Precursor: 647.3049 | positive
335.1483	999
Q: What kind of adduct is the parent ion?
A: [2M+Na]+
Q: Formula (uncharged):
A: C17H20N4O2
Q: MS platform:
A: Bruker timsTOF Pro 2
Q: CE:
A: 60 eV
Q: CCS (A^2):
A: 259.6
